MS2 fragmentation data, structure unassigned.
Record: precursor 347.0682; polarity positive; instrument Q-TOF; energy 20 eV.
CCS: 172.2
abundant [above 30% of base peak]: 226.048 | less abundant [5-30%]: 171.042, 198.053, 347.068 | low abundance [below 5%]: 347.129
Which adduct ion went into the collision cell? [M+H]+
Neutral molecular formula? C14H13F3N2O3S
Give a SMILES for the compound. O=S1(=O)CCCN1Cc1coc(-c2ccc(C(F)(F)F)cc2)n1
